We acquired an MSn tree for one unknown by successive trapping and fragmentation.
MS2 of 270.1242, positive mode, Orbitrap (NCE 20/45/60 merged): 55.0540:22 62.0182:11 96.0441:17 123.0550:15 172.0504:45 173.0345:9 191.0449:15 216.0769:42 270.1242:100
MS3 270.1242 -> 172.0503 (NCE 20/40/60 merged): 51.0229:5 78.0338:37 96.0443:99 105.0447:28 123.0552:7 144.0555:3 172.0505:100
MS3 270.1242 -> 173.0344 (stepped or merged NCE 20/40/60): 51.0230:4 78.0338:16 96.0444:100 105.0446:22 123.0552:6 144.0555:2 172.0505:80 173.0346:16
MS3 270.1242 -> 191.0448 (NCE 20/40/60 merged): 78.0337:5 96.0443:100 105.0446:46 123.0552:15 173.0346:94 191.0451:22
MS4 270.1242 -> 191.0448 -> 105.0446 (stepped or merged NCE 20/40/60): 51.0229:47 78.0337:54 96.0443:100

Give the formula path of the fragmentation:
C15H16N3O2+ -(C6H10O)-> C9H6N3O+
C15H16N3O2+ -(C6H11N)-> C9H5N2O2+
1. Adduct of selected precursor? [M+H-H2O]+
2. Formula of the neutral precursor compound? C15H17N3O3
3. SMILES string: O=C(c1cnc2ccccn2c1=O)N(CCO)C1CCC1
